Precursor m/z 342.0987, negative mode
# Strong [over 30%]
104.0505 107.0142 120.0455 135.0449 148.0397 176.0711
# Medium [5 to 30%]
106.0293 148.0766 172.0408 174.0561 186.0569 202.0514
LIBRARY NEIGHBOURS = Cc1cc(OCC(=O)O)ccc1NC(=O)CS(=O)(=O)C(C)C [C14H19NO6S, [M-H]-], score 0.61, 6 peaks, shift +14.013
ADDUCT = [M-H]-
FORMULA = C18H17NO6
PRECURSOR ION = C18H16NO6-
GROUPS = carboxylic acid, amide, benzene ring, pyrrolidine, furan
SMILES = O=C(O)c1coc(C(=O)N2CCCC2c2ccc3c(c2)OCCO3)c1
INSTRUMENT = Bruker timsTOF Pro 2
COLLISION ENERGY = 60 eV
CCS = 177.9
